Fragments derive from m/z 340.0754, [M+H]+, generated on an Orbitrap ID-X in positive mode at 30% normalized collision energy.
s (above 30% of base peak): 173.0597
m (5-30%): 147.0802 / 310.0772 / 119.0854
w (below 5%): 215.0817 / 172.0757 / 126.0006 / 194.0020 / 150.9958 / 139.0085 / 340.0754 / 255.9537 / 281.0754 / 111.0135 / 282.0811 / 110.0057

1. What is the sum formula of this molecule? C17H13N3O3S
2. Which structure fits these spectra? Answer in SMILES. Cc1ccc2c(C)c(C(=O)Nc3nonc3-c3cccs3)oc2c1
